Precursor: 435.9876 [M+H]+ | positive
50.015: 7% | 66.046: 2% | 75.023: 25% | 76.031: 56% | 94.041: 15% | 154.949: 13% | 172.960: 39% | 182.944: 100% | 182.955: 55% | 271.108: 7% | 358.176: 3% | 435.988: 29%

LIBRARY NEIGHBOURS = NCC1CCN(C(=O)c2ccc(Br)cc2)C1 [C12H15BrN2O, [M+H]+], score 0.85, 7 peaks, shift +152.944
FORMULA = C18H15BrClN3OS
FRAGMENTS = 182.944 C7H4BrO+, 154.949 C6H4Br+, 76.031 C6H4+, 75.023 C6H3+, 50.015 C4H2+
SMILES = O=C(c1cccc(Br)c1)N1CCN(c2nc3ccc(Cl)cc3s2)CC1
INSTRUMENT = Orbitrap ID-X, MSn scans merged into one pseudo-MS2
COLLISION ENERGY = NCE 20/40/45/60 merged
